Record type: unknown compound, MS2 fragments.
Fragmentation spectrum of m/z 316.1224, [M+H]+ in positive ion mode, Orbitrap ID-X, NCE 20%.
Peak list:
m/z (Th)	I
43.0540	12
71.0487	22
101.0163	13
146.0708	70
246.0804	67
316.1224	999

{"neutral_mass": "315.1154", "precursor_ion": "C15H18N5OS+", "fragments": "246.0804 C11H12N5S+", "formula": "C15H17N5OS", "rdbe": "10", "groups": "amide; benzene ring", "smiles": "Cc1cc(-c2nn3c(C)nnc3s2)ccc1NC(=O)C(C)C", "name": "2-methyl-N-[2-methyl-4-(3-methyl[1,2,4]triazolo[3,4-b][1,3,4]thiadiazol-6-yl)phenyl]propanamide"}
